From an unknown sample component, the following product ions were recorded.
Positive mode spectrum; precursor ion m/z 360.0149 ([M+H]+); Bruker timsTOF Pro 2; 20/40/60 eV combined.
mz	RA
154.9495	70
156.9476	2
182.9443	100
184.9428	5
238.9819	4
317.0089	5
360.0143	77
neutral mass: 359.0070
precursor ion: C16H12BrFN3O+
fragments: 182.9443 C7H4BrO+, 154.9495 C6H4Br+
formula: C16H11BrFN3O
rdbe: 12
groups: amide, benzene ring, pyrazole, aryl fluoride, aryl bromide
smiles: O=C(Nc1cnn(-c2ccccc2F)c1)c1cccc(Br)c1
